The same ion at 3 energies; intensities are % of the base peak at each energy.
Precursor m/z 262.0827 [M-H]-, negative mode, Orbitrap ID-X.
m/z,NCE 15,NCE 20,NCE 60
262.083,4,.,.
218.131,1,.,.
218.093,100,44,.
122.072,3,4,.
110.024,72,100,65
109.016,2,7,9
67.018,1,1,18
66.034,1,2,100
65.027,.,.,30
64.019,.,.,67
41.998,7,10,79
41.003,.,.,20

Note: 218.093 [C11H12N3O2-] is the top peak at low CE, replaced by 66.034 [C4H4N-] once the energy is high.
Assigned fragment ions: 218.093 C11H12N3O2-; 110.024 C5H4NO2-; 67.018 C4H3O-; 66.034 C4H4N-; 65.027 C4H3N-; 64.019 C4H2N-; 41.998 CNO-; 41.003 C2HO-. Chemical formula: C12H13N3O4. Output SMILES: Cc1c(CNC(=O)c2ccc(C(=O)O)o2)cnn1C.
